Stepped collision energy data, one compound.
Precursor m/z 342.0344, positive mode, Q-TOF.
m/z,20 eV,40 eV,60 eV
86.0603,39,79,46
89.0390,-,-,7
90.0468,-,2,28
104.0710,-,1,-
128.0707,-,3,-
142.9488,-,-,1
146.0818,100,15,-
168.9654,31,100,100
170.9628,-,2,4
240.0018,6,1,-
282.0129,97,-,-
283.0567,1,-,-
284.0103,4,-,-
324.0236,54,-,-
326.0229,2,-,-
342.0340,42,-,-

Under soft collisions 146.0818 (C6H12NO3+) leads; under hard collisions 168.9654 (C7H6Br+) leads.
Question: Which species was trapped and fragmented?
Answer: [M+H]+
Question: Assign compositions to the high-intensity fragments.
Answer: 324.0236 C14H15BrNO3+, 282.0129 C12H13BrNO2+, 168.9654 C7H6Br+, 146.0818 C6H12NO3+, 90.0468 C7H6+, 86.0603 C4H8NO+
Question: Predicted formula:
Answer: C14H16BrNO4
Question: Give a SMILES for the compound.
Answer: C1OCCN(C(=O)Cc2ccc(Br)cc2)C1CC(=O)O
